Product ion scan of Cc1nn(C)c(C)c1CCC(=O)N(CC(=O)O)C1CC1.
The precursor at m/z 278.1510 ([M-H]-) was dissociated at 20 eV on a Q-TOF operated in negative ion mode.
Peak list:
(112.076,3%);(114.056,100%);(163.088,26%);(194.131,5%);(234.162,5%);(278.151,29%)
